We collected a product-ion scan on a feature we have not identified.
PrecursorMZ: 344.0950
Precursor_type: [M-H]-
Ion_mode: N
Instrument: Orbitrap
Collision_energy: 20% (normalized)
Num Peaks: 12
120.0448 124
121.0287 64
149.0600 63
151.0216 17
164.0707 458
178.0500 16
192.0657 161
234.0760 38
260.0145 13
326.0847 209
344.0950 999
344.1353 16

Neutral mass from [M-H]-: 344.0950 + 1.0073 = 345.1023 Da.
At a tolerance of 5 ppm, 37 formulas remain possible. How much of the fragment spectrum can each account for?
C11H16FN7O3S +1.0 ppm, 81%
C13H20ClN5O2S -1.0 ppm, 81%
C10H15N7O7 -3.0 ppm, 96%
C18H19NO4S -3.5 ppm, 100%
C9H21FN5O4PS -3.8 ppm, 99%
C18H19NO4S (-3.5 ppm, RDBE 10) gives the best fit to the product ions.
Working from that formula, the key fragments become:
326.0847 C18H16NO3S-, loss of water (H2O)
234.0760 C12H12NO4-, loss of C6H6S
192.0657 C10H10NO3-, loss of C8H8OS
164.0707 C9H10NO2-, loss of C9H8O2S
121.0287 C7H5O2-, loss of C11H13NO2S
120.0448 C7H6NO-, loss of C11H12O3S
These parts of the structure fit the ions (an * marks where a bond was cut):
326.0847 *C1(CNC(=O)c2ccc(C(=O)OC)cc2)CCCc2sccc21
234.0760 *CC(*)(O)CNC(=O)c1ccc(C(=O)OC)cc1
192.0657 *CNC(=O)c1ccc(C(=O)OC)cc1
164.0707 *CNC(=O)c1ccc(C(*)=O)cc1
This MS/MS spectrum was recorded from COC(=O)c1ccc(C(=O)NCC2(O)CCCc3sccc32)cc1, which has the formula C18H19NO4S.
